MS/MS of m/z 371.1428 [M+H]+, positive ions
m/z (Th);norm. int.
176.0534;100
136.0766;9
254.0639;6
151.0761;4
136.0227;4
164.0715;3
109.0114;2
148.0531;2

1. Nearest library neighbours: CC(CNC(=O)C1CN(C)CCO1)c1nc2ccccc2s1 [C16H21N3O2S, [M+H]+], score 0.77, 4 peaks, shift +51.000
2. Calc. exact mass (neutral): 370.1351
3. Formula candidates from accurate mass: C20H22N2O3S (+1.1 ppm), C15H23ClN6OS (+3.4 ppm), C11H21F2N6O4P (+6.8 ppm); 103 CHNOPSFCl formulas within 10 ppm
4. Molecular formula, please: C20H22N2O3S
5. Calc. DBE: 11
6. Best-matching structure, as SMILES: COc1cccc(C(OC)C(=O)NC(C)(C)c2nc3ccccc3s2)c1
7. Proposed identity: N-[2-(1,3-benzothiazol-2-yl)propan-2-yl]-2-methoxy-2-(3-methoxyphenyl)acetamide
8. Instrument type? Bruker timsTOF Pro 2
9. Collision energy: 40 eV
10. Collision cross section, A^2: 189.2
